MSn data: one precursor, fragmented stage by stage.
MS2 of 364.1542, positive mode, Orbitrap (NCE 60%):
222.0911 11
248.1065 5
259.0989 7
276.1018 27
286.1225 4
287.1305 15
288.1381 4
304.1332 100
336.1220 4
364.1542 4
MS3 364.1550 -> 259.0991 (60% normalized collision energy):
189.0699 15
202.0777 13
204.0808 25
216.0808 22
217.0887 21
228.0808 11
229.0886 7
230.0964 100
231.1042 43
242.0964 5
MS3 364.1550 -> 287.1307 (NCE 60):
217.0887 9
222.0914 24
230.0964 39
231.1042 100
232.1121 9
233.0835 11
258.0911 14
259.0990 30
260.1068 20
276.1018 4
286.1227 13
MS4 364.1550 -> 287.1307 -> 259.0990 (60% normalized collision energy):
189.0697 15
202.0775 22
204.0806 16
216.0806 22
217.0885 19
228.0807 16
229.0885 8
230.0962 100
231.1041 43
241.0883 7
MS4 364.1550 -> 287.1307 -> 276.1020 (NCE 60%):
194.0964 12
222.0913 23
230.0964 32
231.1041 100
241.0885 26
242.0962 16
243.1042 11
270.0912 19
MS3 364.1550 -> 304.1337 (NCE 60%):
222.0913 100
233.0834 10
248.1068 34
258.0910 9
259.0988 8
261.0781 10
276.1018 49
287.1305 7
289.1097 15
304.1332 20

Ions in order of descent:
C22H22NO4+ -(C4H9O3)-> C18H13NO+
C22H22NO4+ -(C2H5O3)-> C20H17NO+ -(C2H4)-> C18H13NO+
C22H22NO4+ -(C2H4O2)-> C20H18NO2+
1. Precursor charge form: [M+H]+
2. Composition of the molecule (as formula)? C22H21NO4
3. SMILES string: COC(=O)C(O)c1c(C)nc2ccccc2c1-c1ccc2c(c1)CCCO2
